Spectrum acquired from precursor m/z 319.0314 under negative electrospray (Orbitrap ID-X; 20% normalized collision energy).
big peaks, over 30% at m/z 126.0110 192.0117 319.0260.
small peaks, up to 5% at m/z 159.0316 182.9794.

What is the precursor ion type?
[M-H]-
Formula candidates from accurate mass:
C15H13ClN2O2S (+0.2 ppm), C23H9Cl (-1.9 ppm), C16H5F5N2 (+4.3 ppm); 49 CHNOPSFCl formulas within 5 ppm
Best-fit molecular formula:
C15H13ClN2O2S
Top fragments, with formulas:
192.0117 C9H6NO2S-, 126.0110 C6H5ClN-
Please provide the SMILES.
S=C(NCc1ccc2c(c1)OCO2)Nc1ccc(Cl)cc1
